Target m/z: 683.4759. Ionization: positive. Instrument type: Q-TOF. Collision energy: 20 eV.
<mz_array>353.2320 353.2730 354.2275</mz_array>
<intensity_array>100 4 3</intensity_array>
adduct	[2M+Na]+
formula	C19H30N4O
fragments	353.2320 C19H30N4NaO+
rdbe	7
